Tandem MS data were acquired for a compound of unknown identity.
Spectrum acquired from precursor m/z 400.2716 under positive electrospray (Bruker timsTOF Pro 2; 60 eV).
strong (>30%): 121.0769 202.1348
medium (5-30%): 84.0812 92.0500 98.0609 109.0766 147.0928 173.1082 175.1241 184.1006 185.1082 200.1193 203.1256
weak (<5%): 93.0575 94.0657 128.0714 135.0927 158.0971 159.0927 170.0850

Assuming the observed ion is [M+H]+, M is 400.2716 - 1.0073 = 399.2643 Da.
Mass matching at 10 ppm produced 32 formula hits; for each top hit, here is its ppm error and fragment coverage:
C22H33N5O2 +2.2 ppm, 94%
C17H31F2N9 -6.8 ppm, 77%
C27H33N3 -7.8 ppm, 88%
C22H33N5O2 explains m/z 98.0609 as C5H8NO+, a fragment for which C27H33N3 has no subformula.
Most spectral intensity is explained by C22H33N5O2; it sits at +2.2 ppm with RDBE 9.
How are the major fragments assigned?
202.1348 C12H16N3+, loss of C10H18N2O2
185.1082 C12H13N2+, loss of C10H21N3O2
175.1241 C11H15N2+, loss of C11H19N3O2
173.1082 C11H13N2+, loss of C11H21N3O2
121.0769 C7H9N2+, loss of C15H25N3O2
Portions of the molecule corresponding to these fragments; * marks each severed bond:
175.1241 *C1CCN(c2ccc(C)cn2)CC1
173.1082 *C1CCN(c2ccc(C)cn2)CC1
Structure: Cc1ccc(N2CCC(C(=O)NC3CCCN(C(=O)N4CCCC4)C3)CC2)nc1 (C22H33N5O2).
